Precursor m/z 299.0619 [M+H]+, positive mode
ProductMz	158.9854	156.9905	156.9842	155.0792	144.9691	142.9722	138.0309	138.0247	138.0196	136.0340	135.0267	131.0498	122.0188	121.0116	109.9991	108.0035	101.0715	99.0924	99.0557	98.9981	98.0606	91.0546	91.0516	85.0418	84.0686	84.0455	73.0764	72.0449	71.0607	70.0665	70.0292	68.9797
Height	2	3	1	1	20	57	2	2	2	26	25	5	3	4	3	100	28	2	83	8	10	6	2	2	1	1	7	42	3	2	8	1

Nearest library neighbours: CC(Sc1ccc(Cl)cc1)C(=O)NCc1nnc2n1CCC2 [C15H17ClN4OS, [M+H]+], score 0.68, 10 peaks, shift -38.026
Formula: C13H15ClN2O2S
Product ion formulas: 142.9722 C6H4ClS+; 108.0035 C6H4S+; 99.0557 C4H7N2O+
Which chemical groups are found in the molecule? amide; lactam; thioether; benzene ring; piperazine; aryl chloride
Inferred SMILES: O=C1CN(C(=O)CCSc2ccccc2Cl)CCN1
Which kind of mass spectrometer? Bruker timsTOF Pro 2
CE: 60 eV
Collision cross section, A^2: 166.5
